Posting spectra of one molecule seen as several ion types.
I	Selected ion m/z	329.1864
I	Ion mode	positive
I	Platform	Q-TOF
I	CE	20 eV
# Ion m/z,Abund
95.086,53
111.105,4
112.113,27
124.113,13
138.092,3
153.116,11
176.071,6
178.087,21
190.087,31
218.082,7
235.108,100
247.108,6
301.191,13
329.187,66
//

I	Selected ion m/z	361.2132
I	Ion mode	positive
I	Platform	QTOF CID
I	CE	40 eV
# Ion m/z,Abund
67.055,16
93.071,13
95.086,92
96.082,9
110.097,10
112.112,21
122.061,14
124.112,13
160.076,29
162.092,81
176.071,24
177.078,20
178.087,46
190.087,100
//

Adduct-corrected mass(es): 360.2053 from 329.1864 as [M+H-CH3OH]+, 360.2059 from 361.2132 as [M+H]+.
Formula: C20H28N2O4
Fragments: from the [M+H]+ precursor, 190.087 C11H12NO2+, 178.087 C10H12NO2+, 162.092 C10H12NO+, 160.076 C10H10NO+, 95.086 C7H11+
Smiles: COC1C(C)C(NC(=O)COc2ccc(N3CCCC3=O)cc2)C1(C)C
Name: N-(3-methoxy-2,2,4-trimethylcyclobutyl)-2-[4-(2-oxopyrrolidin-1-yl)phenoxy]acetamide
